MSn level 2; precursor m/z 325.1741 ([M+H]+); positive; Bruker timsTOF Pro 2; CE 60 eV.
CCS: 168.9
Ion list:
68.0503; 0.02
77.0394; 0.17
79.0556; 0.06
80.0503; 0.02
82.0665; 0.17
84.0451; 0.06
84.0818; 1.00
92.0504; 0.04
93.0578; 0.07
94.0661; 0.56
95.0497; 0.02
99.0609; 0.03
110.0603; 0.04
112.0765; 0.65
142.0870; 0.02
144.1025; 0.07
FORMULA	C14H23F3N2O3
PRECURSOR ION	C14H24F3N2O3+
FRAGMENTS	144.1025 C7H14NO2+; 112.0765 C6H10NO+; 110.0603 C6H8NO+; 99.0609 C6H8F+; 93.0578 C6H7N+; 84.0818 C5H10N+; 84.0451 C4H6NO+; 82.0665 C5H8N+
DIAGNOSTIC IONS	84.0818 = tetrahydropyridinium (piperidine type)
SMILES	CCC(C)C(NC(=O)N1CCC(C(=O)OC)CC1)C(F)(F)F
NAME	methyl 1-[(1,1,1-trifluoro-3-methylpentan-2-yl)carbamoyl]piperidine-4-carboxylate
